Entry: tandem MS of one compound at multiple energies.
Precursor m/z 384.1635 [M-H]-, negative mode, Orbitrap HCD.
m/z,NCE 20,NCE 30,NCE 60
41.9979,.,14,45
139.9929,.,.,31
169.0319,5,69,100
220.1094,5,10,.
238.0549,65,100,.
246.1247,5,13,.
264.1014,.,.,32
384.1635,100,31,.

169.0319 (C8H9O2S-) becomes the base peak at high energy, while 384.1635 (C22H26NO3S-) holds that role at low energy.
Q: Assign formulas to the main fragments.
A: 238.0549 C11H12NO3S-, 169.0319 C8H9O2S-, 139.9929 C6H4O2S-, 41.9979 CNO-
Q: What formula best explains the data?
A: C22H27NO3S
Q: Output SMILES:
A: CCS(=O)(=O)c1ccc(C(C)NC(=O)C2(c3cccc(C)c3)CCC2)cc1
